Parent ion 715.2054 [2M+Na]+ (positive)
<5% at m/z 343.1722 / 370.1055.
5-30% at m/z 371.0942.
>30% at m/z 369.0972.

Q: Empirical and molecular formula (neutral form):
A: C18H19ClN2O3
Q: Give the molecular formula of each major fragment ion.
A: 369.0972 C18H19ClN2NaO3+
Q: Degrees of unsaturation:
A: 10
Q: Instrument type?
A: Bruker timsTOF Pro 2
Q: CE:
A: 20 eV
Q: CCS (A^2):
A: 248.2
